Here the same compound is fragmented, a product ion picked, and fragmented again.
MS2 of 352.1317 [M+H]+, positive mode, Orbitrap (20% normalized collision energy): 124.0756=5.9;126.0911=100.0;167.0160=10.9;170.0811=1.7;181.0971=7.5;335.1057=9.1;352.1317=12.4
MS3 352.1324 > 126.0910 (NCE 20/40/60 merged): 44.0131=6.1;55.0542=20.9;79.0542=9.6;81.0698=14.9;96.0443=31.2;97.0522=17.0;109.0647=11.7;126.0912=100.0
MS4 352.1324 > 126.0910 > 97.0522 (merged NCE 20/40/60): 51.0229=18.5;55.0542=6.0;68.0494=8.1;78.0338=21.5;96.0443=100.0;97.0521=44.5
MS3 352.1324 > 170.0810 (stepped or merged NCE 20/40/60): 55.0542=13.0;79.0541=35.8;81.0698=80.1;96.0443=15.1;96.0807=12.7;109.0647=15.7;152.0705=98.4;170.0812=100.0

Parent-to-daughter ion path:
C16H22N3O4S+ -(C9H10N2O3S)-> C7H12NO+ -(C2H5)-> C5H7NO+
Give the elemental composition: C16H21N3O4S
Name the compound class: Benzenoids > Benzene and substituted derivatives > Benzenesulfonamides
Identify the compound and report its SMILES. CCC1=C(C)CN(C(=O)NCCc2ccc(S(N)(=O)=O)cc2)C1=O
